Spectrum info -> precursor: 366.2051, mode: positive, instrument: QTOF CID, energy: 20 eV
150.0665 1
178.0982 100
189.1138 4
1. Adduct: [M+H]+
2. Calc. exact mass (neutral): 365.1964
3. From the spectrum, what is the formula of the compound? C19H23N7O
4. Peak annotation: 189.1138 C10H13N4+; 178.0982 C9H12N3O+
5. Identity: 4-(5-cyanopyridin-2-yl)-N-(5-cyclopropyl-1-ethyl-1H-pyrazol-3-yl)piperazine-1-carboxamide
6. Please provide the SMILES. C(=O)(Nc1cc(C2CC2)n(CC)n1)N1CCN(c2ccc(C#N)cn2)CC1
